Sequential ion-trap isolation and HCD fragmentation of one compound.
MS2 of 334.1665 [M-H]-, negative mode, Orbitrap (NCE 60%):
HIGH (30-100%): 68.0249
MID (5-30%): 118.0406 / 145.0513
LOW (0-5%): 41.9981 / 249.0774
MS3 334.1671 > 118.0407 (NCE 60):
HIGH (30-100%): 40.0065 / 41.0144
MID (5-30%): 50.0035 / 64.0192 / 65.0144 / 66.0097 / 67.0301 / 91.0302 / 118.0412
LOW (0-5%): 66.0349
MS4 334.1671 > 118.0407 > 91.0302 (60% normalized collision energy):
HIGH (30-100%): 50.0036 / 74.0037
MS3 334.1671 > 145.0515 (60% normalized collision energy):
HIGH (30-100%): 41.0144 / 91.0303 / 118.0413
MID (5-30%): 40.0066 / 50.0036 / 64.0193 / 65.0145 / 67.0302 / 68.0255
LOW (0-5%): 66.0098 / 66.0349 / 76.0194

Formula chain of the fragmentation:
C19H20N5O- -(C12H15NO)-> C7H5N4-
Give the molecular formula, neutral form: C19H21N5O. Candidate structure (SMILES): c1ncnn1-c1cc(C(=O)NC(c2ccccc2)C(C)(C)C)ccn1.
